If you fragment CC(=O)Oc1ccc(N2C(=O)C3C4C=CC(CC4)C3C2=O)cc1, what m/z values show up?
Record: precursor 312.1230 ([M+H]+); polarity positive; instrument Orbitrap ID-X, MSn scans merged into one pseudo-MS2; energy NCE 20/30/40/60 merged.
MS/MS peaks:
```text
(43.0177 3)
(65.0385 18)
(79.0541 17)
(89.0385 2)
(91.0542 17)
(106.0651 2)
(107.0854 18)
(108.0443 5)
(111.0440 3)
(119.0490 13)
(134.0600 4)
(144.0443 10)
(148.0392 12)
(162.0549 36)
(190.0498 90)
(270.1126 100)
(312.1234 39)
```
